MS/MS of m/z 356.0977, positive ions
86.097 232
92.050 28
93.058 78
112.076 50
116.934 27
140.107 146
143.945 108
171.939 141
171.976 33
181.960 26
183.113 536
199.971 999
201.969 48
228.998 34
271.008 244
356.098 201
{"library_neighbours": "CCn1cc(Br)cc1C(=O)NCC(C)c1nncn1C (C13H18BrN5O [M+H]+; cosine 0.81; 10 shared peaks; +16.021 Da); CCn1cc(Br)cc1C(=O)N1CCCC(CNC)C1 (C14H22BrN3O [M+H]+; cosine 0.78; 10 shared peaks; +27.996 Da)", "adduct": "[M+H]+", "formula": "C15H22BrN3O2", "fragments": "271.008 C10H12BrN2O2+, 199.971 C7H7BrNO+, 183.113 C9H15N2O2+, 140.107 C8H14NO+, 86.097 C5H12N+", "rdbe": "6", "groups": "amide; piperidine; aryl bromide", "smiles": "CCn1cc(Br)cc1C(=O)NCCC(=O)N1CCCCC1", "instrument": "Bruker timsTOF Pro 2", "collision_energy": "20/40/60 eV combined", "ccs": "179.7"}
